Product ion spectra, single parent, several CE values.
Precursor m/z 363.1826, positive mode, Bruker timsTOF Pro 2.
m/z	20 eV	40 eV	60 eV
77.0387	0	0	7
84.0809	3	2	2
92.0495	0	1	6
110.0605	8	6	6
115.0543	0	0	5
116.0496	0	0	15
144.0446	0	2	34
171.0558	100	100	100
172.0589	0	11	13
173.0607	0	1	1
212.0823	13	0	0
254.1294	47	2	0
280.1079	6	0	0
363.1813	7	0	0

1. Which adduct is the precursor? [M+H]+
2. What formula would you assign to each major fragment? 254.1294 C15H16N3O+, 212.0823 C12H10N3O+, 171.0558 C10H7N2O+, 144.0446 C9H6NO+, 116.0496 C8H6N+
3. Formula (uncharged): C21H22N4O2
4. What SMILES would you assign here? Cc1ccc(OC2CCN(C(=O)c3c[nH]nc3-c3ccccc3)CC2)nc1
